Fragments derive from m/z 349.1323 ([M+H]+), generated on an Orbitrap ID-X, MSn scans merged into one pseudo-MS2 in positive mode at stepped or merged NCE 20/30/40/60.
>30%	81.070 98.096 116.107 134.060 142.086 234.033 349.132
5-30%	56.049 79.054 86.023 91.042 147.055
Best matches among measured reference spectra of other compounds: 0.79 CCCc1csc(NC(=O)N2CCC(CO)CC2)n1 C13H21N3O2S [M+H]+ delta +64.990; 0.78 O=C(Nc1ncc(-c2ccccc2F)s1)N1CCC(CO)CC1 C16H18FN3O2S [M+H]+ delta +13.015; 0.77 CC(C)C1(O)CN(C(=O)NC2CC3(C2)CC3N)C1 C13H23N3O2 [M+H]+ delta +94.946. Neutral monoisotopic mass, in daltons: 348.1256. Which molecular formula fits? C16H20N4O3S. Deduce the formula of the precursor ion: C16H21N4O3S+. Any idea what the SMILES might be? COc1ccc(-c2nnc(NC(=O)N3CC(O)C(C)(C)C3)s2)cc1.
